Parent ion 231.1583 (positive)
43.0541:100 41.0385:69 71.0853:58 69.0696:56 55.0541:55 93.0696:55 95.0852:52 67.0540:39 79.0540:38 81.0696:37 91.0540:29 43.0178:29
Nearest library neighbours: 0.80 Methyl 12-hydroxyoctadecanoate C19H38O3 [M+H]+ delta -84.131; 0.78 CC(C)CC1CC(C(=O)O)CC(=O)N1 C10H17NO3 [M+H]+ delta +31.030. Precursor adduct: [M+H]+. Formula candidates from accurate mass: C13H23FS (+2.5 ppm), C12H22O4 (-3.4 ppm). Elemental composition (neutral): C12H22O4. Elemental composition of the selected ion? C12H23O4+. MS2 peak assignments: 95.0852 C7H11+, 93.0696 C7H9+, 71.0853 C5H11+, 69.0696 C5H9+, 67.0540 C5H7+, 55.0541 C4H7+, 43.0541 C3H7+, 41.0385 C3H5+. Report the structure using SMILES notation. CCC(O)C(C)C1CCC(C(C)C(=O)O)O1. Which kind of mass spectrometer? Orbitrap ID-X. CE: NCE 60%.
